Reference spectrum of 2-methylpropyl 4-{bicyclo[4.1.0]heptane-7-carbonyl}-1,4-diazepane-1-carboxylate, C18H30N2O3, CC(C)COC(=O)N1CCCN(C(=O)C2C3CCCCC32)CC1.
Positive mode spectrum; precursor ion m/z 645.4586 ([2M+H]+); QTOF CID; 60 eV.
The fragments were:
#1 [79.055,12] [C6H7+]
#2 [95.086,27] [C7H11+]
#3 [123.081,100] [C8H11O+]
#4 [127.087,11] [C6H11N2O+]
#5 [201.160,54] [C10H21N2O2+]
#6 [223.180,10] [C13H23N2O+]
#7 [323.233,24] [C18H31N2O3+]
CCS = 252.7
